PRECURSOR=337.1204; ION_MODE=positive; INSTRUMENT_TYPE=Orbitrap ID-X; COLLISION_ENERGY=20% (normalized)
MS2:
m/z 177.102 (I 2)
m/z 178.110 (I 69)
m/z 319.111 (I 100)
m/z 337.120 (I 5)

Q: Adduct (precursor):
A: [M+H]+
Q: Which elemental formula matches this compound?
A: C16H20N2O4S
Q: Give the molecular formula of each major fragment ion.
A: 319.111 C16H19N2O3S+; 178.110 C10H14N2O+
Q: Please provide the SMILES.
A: O=S(=O)(c1ccccc1)N1CCN(CC(O)c2ccco2)CC1
